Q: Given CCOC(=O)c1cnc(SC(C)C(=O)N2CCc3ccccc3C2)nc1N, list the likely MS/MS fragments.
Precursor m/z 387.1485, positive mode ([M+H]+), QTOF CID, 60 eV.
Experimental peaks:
medium [5–30 %] at m/z 68.0142 [C3H2NO+]; 94.0289; 101.0171; 117.0587 [C8H7N+]; 120.0194 [C5H2N3O+]; 130.0658 [C9H8N+]; 132.0816 [C9H10N+]; 136.9806 [C5HN2OS+]; 138.9968 [C5H3N2OS+]; 139.0505; 152.0290 [C6H6N3S+]; 160.1119 [C11H14N+]; 182.0203; 200.0299; 226.0646 [C9H12N3O2S+].
large [> 30 %] at m/z 95.0246; 111.0019 [C4H3N2S+]; 121.0403 [C6H5N2O+]; 180.0227 [C7H6N3OS+]; 198.0345.
Collision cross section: 197.4
